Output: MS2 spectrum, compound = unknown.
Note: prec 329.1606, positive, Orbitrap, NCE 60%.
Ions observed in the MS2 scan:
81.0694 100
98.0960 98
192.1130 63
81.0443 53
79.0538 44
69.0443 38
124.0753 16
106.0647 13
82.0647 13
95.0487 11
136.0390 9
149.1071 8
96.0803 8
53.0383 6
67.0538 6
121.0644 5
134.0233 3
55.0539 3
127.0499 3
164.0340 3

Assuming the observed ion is [M+H]+, M is 329.1606 - 1.0073 = 328.1533 Da.
Formula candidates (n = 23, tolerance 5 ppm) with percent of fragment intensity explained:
C17H20N4O3 -0.7 ppm, 100%
C12H21ClN8O +1.9 ppm, 99%
C11H21N8O2P +2.5 ppm, 99%
C10H17FN10O2 +4.0 ppm, 99%
C14H21FN4O4 -4.1 ppm, 100%
Candidate C17H20N4O3 preferred (-0.7 ppm, RDBE 10); candidates such as C14H21FN4O4 achieve the same coverage only with more heteroatom kinds.
My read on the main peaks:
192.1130 C10H14N3O+, loss of C7H7NO2
98.0960 C6H12N+, loss of C11H9N3O3
81.0694 C6H9+, loss of C11H12N4O3
81.0443 C4H5N2+, loss of C13H16N2O3
79.0538 C6H7+, loss of C11H14N4O3
Interpreted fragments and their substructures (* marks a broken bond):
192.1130 *C(=O)N1CCC(Cn2cccn2)CC1
98.0960 *CC1CCN(*)CC1
81.0443 *Cn1cccn1
The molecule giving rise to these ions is O=C(Nc1ccc2c(c1)OCO2)N1CCC(Cn2cccn2)CC1 (C17H20N4O3).
